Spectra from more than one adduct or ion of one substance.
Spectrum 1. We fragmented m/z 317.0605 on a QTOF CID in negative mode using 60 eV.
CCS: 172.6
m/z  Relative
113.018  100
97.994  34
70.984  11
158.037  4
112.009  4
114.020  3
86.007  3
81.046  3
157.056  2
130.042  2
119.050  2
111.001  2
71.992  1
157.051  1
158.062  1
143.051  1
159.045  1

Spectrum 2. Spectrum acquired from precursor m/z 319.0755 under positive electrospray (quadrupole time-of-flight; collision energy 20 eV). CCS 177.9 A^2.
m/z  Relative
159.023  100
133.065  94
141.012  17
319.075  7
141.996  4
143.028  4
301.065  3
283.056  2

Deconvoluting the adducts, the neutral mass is 318.0678 from 317.0605 as [M-H]-; 318.0682 from 319.0755 as [M+H]+.
What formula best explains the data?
C15H14N2O4S
Peak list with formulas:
from the [M-H]- precursor, 113.018 C4H5N2S-, 86.007 C3H4NS-
Q: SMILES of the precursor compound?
c1c(CC(=O)NCc2nc(C(=O)O)cs2)ccc2c1CCO2
